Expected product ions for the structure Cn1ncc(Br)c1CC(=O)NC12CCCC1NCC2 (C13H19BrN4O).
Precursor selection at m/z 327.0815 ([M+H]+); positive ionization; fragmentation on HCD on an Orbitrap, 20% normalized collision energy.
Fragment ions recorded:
327.0813 Th / 100 <C13H20BrN4O+>; 110.0961 Th / 22 <C7H12N+>; 81.0696 Th / 5 <C6H9+>; 217.9924 Th / 4 <C6H9BrN3O+>; 108.0805 Th / 2 <C7H10N+>
